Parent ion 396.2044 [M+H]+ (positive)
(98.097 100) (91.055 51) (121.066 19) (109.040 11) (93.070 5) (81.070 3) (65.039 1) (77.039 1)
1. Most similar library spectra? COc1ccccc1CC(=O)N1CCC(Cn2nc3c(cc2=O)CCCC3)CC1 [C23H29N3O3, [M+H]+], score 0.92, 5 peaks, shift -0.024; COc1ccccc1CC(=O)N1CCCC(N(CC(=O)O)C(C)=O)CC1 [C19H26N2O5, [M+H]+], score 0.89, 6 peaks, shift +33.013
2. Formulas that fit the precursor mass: C18H26FN5O4 (+0.6 ppm), C12H30N9O2PS (-2.4 ppm), C21H25N5O3 (+3.5 ppm), C15H27F6N3O2 (-9.2 ppm); 62 CHNOPSFCl formulas within 10 ppm
3. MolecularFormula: C21H25N5O3
4. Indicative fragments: 91.055 = benzyl/tropylium
5. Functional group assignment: amide; methoxy; benzene ring; pyrazole
6. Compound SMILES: COc1ccccc1CC(=O)N1CCCCCC1c1noc(-c2cnn(C)c2)n1
7. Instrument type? Bruker timsTOF Pro 2
8. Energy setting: 60 eV
9. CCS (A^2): 198.0
